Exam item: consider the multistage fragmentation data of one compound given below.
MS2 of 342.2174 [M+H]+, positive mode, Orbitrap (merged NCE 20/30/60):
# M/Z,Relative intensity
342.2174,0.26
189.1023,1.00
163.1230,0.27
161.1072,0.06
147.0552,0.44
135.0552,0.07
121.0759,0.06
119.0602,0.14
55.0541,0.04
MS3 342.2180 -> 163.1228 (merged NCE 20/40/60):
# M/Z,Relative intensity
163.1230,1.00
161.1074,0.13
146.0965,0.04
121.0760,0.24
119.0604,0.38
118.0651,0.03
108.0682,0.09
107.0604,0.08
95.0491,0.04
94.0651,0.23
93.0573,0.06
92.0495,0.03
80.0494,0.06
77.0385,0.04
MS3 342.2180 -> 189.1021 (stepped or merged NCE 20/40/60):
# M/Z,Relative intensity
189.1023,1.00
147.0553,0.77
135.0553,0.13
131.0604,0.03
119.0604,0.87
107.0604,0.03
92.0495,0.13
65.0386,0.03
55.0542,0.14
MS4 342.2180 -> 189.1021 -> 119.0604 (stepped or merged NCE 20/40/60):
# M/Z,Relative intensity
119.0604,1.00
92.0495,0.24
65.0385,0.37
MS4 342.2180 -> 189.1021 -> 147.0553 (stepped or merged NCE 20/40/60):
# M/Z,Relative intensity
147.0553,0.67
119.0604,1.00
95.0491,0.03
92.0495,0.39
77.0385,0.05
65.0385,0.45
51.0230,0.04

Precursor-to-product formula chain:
C20H28N3O2+ -(C10H13NO2)-> C10H15N2+
C20H28N3O2+ -(C9H15NO)-> C11H13N2O+ -(C4H6O)-> C7H7N2+
C20H28N3O2+ -(C9H15NO)-> C11H13N2O+ -(C3H6)-> C8H7N2O+
{"formula": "C20H27N3O2", "smiles": "c1(N2CCCC2)ccccc1NC(=O)NC1C2CCOC2C12CCC2"}
